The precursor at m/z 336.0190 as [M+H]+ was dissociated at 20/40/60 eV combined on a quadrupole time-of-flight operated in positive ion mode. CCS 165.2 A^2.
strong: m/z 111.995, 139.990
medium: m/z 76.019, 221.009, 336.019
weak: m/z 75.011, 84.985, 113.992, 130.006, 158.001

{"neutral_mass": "335.0107", "precursor_ion": "C12H10ClF3N3OS+", "fragments": "221.009 C8H5ClF3N2+; 139.990 C6H3ClNO+", "formula": "C12H9ClF3N3OS", "rdbe": "8", "groups": "amide; pyridine; thiazole; trifluoromethyl; aryl chloride", "name": "4-chloro-N-(4-methyl-1,3-thiazol-2-yl)-N-(2,2,2-trifluoroethyl)pyridine-2-carboxamide", "smiles": "Cc1csc(N(CC(F)(F)F)C(=O)c2cc(Cl)ccn2)n1"}
